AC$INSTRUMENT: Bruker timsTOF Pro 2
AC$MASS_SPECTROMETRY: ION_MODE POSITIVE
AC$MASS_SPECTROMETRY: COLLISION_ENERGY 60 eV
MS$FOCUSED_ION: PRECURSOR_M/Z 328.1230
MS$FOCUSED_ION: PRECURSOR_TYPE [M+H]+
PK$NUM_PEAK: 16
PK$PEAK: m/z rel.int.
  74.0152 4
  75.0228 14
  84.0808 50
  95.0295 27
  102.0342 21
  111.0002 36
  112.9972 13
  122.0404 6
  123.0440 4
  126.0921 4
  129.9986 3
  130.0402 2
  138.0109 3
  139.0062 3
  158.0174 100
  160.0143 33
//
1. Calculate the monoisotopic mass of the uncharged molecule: 327.1150
2. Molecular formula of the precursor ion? C15H20ClFN3O2+
3. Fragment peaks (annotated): 158.0174 C7H6ClFN+; 111.0002 C6H4Cl+; 102.0342 C7H4N+; 95.0295 C6H4F+; 84.0808 C5H10N+
4. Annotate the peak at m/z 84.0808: C5H10N+
5. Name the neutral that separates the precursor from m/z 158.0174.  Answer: C8H14N2O2
6. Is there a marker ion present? 84.0808 = tetrahydropyridinium (piperidine type)
7. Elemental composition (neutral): C15H19ClFN3O2
8. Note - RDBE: 7
9. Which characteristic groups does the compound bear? amide; aniline nitrogen; benzene ring; piperidine; aryl fluoride; aryl chloride
10. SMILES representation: CC(=O)NC1CCCN(C(=O)CNc2c(F)cccc2Cl)C1
11. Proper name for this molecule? N-(1-{2-[(2-chloro-6-fluorophenyl)amino]acetyl}piperidin-3-yl)acetamide
